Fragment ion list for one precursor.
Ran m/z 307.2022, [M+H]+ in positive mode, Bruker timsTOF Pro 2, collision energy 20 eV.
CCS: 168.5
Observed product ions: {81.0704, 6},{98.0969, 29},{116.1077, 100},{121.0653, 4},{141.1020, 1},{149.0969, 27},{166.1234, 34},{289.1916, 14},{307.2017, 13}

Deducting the [M+H]+ adduct from the precursor gives 307.2022 - 1.0073 = 306.1949 Da.
Considering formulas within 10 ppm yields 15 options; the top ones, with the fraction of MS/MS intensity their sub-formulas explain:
C10H26N8OS -0.3 ppm, 85%
C17H26N2O3 +1.9 ppm, 100%
C11H27N6O2P +5.3 ppm, 85%
Fragment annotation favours C17H26N2O3, with a +1.9 ppm error and RDBE of 6.
Fragment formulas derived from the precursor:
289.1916 C17H25N2O2+, loss of water (H2O)
166.1234 C10H16NO+, loss of C7H11NO2
149.0969 C10H13O+, loss of C7H14N2O2
116.1077 C6H14NO+, loss of C11H13NO2
98.0969 C6H12N+, loss of C11H15NO3
Compound: 3-[(2-hydroxycyclopentyl)methyl]-1-[1-(3-methoxyphenyl)propan-2-yl]urea. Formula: C17H26N2O3. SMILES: COc1cccc(CC(C)NC(=O)NCC2CCCC2O)c1.
